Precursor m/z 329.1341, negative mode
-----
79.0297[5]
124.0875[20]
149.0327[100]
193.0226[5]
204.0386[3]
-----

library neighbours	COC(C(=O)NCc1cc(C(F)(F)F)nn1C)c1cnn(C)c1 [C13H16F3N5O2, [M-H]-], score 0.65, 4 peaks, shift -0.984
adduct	[M-H]-
formula	C13H17F3N6O
smiles	CCc1nn(C)cc1NC(=O)NCc1cc(C(F)(F)F)nn1C
instrument	Orbitrap ID-X
collision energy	NCE 30
